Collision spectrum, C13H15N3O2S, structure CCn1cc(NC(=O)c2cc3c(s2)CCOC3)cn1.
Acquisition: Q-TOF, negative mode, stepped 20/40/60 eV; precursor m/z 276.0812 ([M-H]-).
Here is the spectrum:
{108.020, 103} (C4H2N3O-)|{109.012, 835} (C6H5S-)|{136.051, 179} (C6H6N3O-)|{139.022, 999} (C7H7OS-)|{246.071, 74} (C12H12N3OS-)|{276.083, 519} (C13H14N3O2S-).
Collision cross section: 171.4
